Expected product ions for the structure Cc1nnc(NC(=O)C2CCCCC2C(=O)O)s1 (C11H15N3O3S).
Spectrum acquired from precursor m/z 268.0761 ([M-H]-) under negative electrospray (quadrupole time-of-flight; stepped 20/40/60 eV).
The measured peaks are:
[114.0127, 100] C3H4N3S-
[153.0557, 56] C8H9O3-
[268.0764, 8] C11H14N3O3S-
[72.9871, 8]
[109.0660, 6] C7H9O-
[151.0873, 2]
CCS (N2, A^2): 160.3
